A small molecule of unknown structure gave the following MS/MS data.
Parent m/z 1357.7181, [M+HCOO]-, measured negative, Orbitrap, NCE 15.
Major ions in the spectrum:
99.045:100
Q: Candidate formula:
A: C67H108O25
Q: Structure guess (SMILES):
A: CC=C(C)C(=O)OC1CC2C(CC=C3CC(OC4CC(OC)C(OC5CC(OC)C(OC6CC(OC)C(OC7CC(OC)C(OC8CC(OC)C(OC9OC(CO)C(O)C(O)C9O)C(C)O8)C(C)O7)C(C)O6)C(C)O5)C(C)O4)CCC32C)C2(O)CCC(C(C)=O)C12C
